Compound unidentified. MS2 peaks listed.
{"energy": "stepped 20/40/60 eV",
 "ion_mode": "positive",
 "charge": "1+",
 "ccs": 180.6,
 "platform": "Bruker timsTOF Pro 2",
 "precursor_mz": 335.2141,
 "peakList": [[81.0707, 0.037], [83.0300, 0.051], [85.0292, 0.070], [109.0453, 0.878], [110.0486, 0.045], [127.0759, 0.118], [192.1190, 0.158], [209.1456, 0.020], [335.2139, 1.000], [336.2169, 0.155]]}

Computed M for [M+H]+: 335.2141 - 1.0073 = 334.2068
A 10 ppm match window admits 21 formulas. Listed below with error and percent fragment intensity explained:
C12H27FN8S +1.4 ppm, 59%
C19H27FN2O2 +3.5 ppm, 77%
C14H25F3N6 -7.3 ppm, 59%
C12H24F2N8O +8.1 ppm, 59%
No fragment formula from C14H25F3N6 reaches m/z 127.0759, yet C19H27FN2O2 explains it as C7H11O2+.
The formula C19H27FN2O2 best accounts for the observed fragments, at +3.5 ppm and RDBE 7.
What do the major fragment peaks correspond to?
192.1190 C12H15FN+, loss of C7H13NO2
127.0759 C7H11O2+, loss of C12H17FN2
109.0453 C7H6F+, loss of C12H22N2O2; fluorobenzyl
85.0292 C4H5O2+, loss of C15H23FN2
81.0707 C6H9+, loss of C13H19FN2O2
Which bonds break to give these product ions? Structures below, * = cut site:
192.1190 *C1CCN(Cc2ccc(F)cc2)CC1
127.0759 *C(=O)CCC1CCCO1
109.0453 *Cc1ccc(F)cc1
Solution: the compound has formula C19H27FN2O2 and SMILES O=C(CCC1CCCO1)NC1CCN(Cc2ccc(F)cc2)CC1.
